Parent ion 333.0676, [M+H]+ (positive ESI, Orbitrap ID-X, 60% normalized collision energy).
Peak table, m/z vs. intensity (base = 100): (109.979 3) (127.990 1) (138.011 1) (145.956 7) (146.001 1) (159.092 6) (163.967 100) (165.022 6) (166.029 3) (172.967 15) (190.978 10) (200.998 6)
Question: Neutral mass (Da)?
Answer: 332.0596
Question: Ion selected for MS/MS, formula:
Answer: C16H15Cl2N4+
Question: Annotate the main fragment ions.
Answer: 172.967 C6H3Cl2N2+, 165.022 C8H6ClN2+, 145.956 C5H2Cl2N+
Question: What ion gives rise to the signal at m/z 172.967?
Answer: C6H3Cl2N2+
Question: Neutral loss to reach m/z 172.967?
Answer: C10H12N2
Question: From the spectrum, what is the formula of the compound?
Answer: C16H14Cl2N4
Question: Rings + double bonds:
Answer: 11
Question: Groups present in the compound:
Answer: aniline nitrogen; benzene ring; pyridine; imidazole; aryl chloride
Question: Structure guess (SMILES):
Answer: Cc1nc2ccccc2n1C1CN(c2ncc(Cl)cc2Cl)C1
